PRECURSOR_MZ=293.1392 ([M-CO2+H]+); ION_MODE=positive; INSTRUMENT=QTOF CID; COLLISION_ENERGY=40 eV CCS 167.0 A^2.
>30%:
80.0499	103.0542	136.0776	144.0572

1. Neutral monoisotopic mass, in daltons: 336.1222
2. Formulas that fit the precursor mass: C18H16N4O3 (-1.5 ppm), C9H18FN8O3P (-1.8 ppm), C15H26Cl2N2S (+7.1 ppm); 69 CHNOPSFCl formulas within 10 ppm
3. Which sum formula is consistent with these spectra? C18H16N4O3
4. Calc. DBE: 13
5. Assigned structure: O=C(NCC(C(=O)O)c1ccccc1)c1cc(-n2cccn2)ccn1
